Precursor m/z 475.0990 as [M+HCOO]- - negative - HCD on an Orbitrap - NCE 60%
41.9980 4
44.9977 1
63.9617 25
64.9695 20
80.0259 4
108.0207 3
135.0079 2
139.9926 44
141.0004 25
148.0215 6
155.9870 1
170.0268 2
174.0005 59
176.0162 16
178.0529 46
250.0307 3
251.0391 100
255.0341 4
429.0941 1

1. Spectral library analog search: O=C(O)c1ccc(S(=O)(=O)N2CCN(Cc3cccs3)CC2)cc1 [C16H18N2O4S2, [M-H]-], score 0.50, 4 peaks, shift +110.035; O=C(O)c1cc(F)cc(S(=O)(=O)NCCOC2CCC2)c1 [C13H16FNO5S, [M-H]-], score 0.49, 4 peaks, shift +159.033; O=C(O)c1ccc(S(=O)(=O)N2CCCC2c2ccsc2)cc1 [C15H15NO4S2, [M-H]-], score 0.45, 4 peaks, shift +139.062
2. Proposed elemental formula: C21H22N2O4S2
3. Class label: Benzene and substituted derivatives / Benzenesulfonamides
4. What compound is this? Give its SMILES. c1cc(S(=O)(=O)N(C)CC2CCCO2)ccc1C(=O)Nc1ccc2sccc2c1
